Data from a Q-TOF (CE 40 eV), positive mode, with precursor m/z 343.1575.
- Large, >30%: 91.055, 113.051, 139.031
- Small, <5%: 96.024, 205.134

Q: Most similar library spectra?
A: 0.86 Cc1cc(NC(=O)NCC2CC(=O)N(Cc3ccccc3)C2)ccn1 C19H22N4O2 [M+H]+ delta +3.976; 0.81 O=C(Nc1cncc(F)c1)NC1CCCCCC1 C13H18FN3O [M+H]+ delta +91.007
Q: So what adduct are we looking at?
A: [M+H]+
Q: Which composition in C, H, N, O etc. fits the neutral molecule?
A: C18H19FN4O2
Q: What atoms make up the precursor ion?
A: C18H20FN4O2+
Q: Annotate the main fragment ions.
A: 139.031 C6H4FN2O+; 113.051 C5H6FN2+; 91.055 C7H7+
Q: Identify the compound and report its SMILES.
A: O=C(NCC1CC(=O)N(Cc2ccccc2)C1)Nc1ccncc1F
